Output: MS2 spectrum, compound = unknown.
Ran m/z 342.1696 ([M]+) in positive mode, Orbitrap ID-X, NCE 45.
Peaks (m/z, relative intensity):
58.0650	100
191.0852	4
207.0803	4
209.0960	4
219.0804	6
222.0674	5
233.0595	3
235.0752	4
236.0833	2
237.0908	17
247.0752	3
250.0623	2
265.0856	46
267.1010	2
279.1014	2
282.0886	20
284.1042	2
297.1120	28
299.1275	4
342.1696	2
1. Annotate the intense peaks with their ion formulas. 297.1120 C18H17O4+, 265.0856 C17H13O3+, 58.0650 C3H8N+
2. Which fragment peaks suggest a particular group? 58.0650 = dimethyliminium
3. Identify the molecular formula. C20H24NO4+
4. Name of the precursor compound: Magnoflorine
5. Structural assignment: COc1ccc2c(c1O)-c1c(O)c(OC)cc3c1C(C2)[N+](C)(C)CC3
6. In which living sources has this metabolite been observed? Thalictrum minus, Phellodendron amurense, Zanthoxylum nitidum, among others
